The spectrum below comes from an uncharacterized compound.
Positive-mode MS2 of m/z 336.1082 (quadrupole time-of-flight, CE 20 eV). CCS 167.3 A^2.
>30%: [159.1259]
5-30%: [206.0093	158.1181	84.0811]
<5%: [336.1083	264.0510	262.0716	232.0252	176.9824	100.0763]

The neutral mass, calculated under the [M+H]+ assumption, is 336.1082 - 1.0073 = 335.1009 Da.
70 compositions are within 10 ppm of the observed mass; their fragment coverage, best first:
C11H14N9O2P +0.3 ppm, 100%
C16H17NO7 +1.3 ppm, 100%
C17H21NO2S2 -1.3 ppm, 100%
C14H19F2NO4S +1.9 ppm, 100%
C10H19ClN7O2P -5.1 ppm, 100%
While C14H19F2NO4S and C16H17NO7 explain an equal share of the peaks, the assignment goes to C14H19F2NO4S (+1.9 ppm, RDBE 5).
Observed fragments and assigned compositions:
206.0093 C7H6F2NO2S+, loss of C7H14O2
176.9824 C6H3F2O2S+, loss of C8H17NO2
159.1259 C8H17NO2+, loss of C6H3F2O2S
158.1181 C8H16NO2+, loss of C6H4F2O2S
84.0811 C5H10N+, loss of C9H10F2O4S
Parts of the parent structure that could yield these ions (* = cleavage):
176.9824 *S(=O)(=O)c1c(F)cccc1F
159.1259 *N1CC(COC)OC(C)(C)C1
158.1181 *N1CC(COC)OC(C)(C)C1
The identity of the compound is C1(COC)CN(S(=O)(=O)c2c(F)cccc2F)CC(C)(C)O1, formula C14H19F2NO4S.
